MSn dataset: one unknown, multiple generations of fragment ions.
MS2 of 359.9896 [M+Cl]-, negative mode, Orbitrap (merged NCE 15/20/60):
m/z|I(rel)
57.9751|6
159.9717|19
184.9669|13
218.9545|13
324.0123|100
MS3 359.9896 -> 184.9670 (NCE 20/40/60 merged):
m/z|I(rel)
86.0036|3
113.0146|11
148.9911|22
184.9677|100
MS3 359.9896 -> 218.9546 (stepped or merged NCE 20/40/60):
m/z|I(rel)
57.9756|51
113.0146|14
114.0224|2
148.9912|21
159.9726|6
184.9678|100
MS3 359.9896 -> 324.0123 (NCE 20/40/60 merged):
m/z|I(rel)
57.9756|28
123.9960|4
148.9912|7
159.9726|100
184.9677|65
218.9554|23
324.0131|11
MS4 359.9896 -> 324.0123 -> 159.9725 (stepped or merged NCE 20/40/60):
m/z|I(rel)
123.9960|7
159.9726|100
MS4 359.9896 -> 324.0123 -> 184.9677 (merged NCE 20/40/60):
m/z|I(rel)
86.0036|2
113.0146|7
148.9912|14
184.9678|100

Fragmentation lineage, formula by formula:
C14H13Cl3N3S- -(ClH)-> C14H12Cl2N3S- -(C8H8N2S)-> C6H4Cl2N-
{"formula": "C14H13Cl2N3S", "smiles": "c1(CCNC(=S)Nc2ccc(Cl)c(Cl)c2)ccccn1"}
